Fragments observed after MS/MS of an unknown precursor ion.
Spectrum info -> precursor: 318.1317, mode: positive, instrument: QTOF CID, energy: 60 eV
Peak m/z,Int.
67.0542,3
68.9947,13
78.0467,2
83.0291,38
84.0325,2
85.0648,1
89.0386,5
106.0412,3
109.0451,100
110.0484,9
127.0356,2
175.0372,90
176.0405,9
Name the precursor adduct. [M+H]+
exact_mass_neutral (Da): 317.1239
Formula, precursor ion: C15H19F3NO3+
Q: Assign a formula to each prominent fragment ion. 175.0372 C8H6F3O+, 89.0386 C7H5+, 68.9947 CF3+
State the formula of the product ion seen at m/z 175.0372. C8H6F3O+
For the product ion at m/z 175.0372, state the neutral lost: C7H13NO2
Identify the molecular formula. C15H18F3NO3
Ring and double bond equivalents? 6
Substructure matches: amide, benzene ring, trifluoromethyl
Top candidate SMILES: CN(Cc1cccc(OC(F)(F)F)c1)C(=O)C1CCCOC1
Compound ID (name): N-methyl-N-{[3-(trifluoromethoxy)phenyl]methyl}oxane-3-carboxamide
